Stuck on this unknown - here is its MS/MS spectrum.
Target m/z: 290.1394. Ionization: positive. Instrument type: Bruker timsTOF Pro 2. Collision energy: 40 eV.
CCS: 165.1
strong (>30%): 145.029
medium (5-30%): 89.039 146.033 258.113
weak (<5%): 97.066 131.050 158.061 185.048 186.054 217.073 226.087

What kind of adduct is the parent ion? [M+H]+. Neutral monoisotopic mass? 289.1314. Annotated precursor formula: C16H20NO4+. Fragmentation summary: 258.113 C15H16NO3+, 158.061 C10H8NO+, 145.029 C9H5O2+, 89.039 C7H5+. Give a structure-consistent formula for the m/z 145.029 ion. C9H5O2+. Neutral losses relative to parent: CH4O (methanol) to 258.113. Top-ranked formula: C16H19NO4. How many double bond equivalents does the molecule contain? 8. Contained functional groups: amide; methoxy; benzene ring; pyrrolidine; furan. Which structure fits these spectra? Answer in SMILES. COCC1CC(OC)CN1C(=O)c1cc2ccccc2o1.
